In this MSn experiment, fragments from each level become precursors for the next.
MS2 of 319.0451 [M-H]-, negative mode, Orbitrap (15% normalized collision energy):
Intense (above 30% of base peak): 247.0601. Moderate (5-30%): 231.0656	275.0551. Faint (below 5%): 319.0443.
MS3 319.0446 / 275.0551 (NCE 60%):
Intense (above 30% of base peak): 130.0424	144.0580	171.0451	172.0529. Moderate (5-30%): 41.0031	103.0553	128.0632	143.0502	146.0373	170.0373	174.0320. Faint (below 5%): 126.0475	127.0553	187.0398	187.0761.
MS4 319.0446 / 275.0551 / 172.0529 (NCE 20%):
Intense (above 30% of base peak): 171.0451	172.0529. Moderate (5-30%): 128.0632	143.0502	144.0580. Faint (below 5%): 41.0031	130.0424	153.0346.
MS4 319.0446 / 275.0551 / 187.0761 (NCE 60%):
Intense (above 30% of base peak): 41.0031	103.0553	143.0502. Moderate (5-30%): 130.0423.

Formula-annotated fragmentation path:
C15H11O8-, minus CO2 gives C14H11O6-, minus C2O4 gives C12H11O2-
{"formula": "C15H12O8", "class": "Benzoic acids and derivatives", "smiles": "c1(OC)cc(O)c(C(=O)O)c(-c2c(C)cc(C(=O)O)oc2=O)c1", "name": "alternarian acid"}
